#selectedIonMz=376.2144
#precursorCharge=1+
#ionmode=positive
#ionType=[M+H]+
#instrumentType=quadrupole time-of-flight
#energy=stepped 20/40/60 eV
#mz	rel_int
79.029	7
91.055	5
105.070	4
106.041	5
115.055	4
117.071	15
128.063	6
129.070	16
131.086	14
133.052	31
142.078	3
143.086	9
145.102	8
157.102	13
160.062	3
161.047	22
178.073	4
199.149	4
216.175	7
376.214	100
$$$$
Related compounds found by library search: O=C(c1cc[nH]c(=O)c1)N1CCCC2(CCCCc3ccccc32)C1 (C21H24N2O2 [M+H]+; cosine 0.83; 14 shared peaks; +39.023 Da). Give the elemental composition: C22H25N5O. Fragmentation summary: 161.047 C7H5N4O+; 157.102 C12H13+; 145.102 C11H13+; 143.086 C11H11+; 133.052 C6H5N4+; 131.086 C10H11+; 129.070 C10H9+; 117.071 C9H9+. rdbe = 13. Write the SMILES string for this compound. C1N(C(=O)Cc2nc3ncccn3n2)CCCC12CCCCc1ccccc12.
